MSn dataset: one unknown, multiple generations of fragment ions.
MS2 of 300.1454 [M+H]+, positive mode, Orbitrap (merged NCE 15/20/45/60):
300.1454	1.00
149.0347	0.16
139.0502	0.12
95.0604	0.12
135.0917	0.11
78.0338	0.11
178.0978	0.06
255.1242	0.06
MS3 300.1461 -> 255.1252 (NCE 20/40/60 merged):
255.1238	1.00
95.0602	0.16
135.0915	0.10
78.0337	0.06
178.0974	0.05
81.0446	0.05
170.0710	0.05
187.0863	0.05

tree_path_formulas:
C15H18N5O2+ -(CH3NO)-> C14H15N4O+
1. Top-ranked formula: C15H17N5O2
2. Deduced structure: NC(=O)c1ccc(C(=O)N2CCCC(c3ncc[nH]3)C2)cn1
